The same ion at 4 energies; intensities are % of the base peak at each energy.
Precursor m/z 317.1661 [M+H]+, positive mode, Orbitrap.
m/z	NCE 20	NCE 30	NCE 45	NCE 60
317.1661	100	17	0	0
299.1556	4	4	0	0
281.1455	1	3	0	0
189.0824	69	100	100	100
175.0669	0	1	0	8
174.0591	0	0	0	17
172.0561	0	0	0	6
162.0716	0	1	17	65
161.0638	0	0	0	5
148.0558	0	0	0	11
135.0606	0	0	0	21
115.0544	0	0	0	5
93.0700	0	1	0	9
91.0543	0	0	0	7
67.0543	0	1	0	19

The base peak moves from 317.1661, C18H22FN2O2+, at the lowest energy to 189.0824, C11H10FN2+, at the highest.
- Exercise: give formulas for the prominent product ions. 189.0824 C11H10FN2+; 174.0591 C10H7FN2+; 135.0606 C9H8F+; 67.0543 C5H7+
- What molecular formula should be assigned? C18H21FN2O2
- Elucidated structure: OC1CCC(C(O)CC2c3c(F)cccc3-c3cncn32)CC1
